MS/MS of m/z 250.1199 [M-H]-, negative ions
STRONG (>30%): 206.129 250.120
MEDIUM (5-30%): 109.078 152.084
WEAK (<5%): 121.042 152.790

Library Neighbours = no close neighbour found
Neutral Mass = 251.1270
Formula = C12H17N3O3
Smiles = C1C(C(=O)O)CCN1C(=O)c1c(C)nn(C)c1C
Instrument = Bruker timsTOF Pro 2
Collision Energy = 20 eV
Ccs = 171.2
